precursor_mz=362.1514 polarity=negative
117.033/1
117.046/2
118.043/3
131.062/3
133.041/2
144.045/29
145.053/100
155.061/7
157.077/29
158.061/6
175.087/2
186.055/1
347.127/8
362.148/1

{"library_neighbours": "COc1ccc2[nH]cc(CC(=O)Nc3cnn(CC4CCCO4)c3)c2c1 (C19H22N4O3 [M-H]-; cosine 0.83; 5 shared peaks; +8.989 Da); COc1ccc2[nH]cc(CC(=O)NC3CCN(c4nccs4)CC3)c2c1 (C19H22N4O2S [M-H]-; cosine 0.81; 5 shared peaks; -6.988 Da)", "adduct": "[M-H]-", "formula": "C21H21N3O3", "neutral_losses": "CH3 (a methyl radical) to 347.127", "name": "2-(5-methoxy-1H-indol-3-yl)-N-[2-(2-oxopyrrolidin-1-yl)phenyl]acetamide", "smiles": "COc1ccc2[nH]cc(CC(=O)Nc3ccccc3N3CCCC3=O)c2c1", "instrument": "Bruker timsTOF Pro 2", "collision_energy": "40 eV", "ccs": "182.8"}
